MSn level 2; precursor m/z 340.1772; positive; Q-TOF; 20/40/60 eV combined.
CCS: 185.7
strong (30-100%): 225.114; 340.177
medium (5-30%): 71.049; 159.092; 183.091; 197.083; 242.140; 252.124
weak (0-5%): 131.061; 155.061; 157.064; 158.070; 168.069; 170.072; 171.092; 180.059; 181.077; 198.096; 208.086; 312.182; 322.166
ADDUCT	[M+H]+
NEUTRAL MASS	339.1695
PRECURSOR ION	C18H22N5O2+
FRAGMENTS	252.124 C14H14N5+; 242.140 C13H16N5+; 225.114 C13H13N4+; 197.083 C11H9N4+; 71.049 C4H7O+
NEUTRAL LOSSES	C4H8O2 (C4H8O2) to 252.124
FORMULA	C18H21N5O2
RDBE	11
GROUPS	amide, aniline nitrogen, nitrile, benzene ring, pyrazole
NAME	N-[3-(5-amino-4-cyano-1-phenyl-1H-pyrazol-3-yl)propyl]oxolane-2-carboxamide
SMILES	N#Cc1c(CCCNC(=O)C2CCCO2)nn(-c2ccccc2)c1N
